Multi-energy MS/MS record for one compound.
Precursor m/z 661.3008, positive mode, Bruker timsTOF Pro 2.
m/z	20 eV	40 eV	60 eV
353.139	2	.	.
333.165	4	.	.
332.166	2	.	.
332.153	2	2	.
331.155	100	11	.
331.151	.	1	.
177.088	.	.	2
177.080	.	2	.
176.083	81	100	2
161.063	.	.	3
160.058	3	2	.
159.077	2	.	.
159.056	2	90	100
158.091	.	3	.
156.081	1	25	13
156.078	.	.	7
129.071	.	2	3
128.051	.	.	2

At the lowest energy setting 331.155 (C20H19N4O+) is the base peak; at the highest, 159.056 (C9H7N2O+) is.
Adduct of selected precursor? [2M+H]+
What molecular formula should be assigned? C20H18N4O
Identify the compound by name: N-[1-(4-cyanophenyl)cyclobutyl]-1-methyl-1H-indazole-3-carboxamide
Structure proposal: Cn1nc(C(=O)NC2(c3ccc(C#N)cc3)CCC2)c2ccccc21
